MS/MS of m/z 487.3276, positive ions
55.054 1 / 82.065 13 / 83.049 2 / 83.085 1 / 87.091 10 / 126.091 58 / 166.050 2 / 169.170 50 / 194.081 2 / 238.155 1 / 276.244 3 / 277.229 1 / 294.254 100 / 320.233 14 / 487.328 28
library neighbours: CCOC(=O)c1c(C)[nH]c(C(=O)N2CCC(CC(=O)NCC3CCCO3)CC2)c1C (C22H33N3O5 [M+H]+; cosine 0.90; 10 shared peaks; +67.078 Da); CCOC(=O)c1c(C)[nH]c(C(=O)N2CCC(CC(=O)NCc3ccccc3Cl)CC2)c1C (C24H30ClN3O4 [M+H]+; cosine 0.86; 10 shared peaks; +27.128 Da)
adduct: [M+H]+
candidate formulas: C27H42N4O4 (-0.6 ppm), C28H43FN4S (+2.2 ppm), C24H43FN4O5 (-2.9 ppm); 44 CHNOPSFCl formulas within 5 ppm
formula: C27H42N4O4
precursor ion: C27H43N4O4+
rdbe: 9
smiles: CCOC(=O)c1c(C)[nH]c(C(=O)N2CCC(CC(=O)N3CCN(C4CCCCC4)CC3)CC2)c1C
instrument: Orbitrap ID-X
collision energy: merged NCE 20/30/60
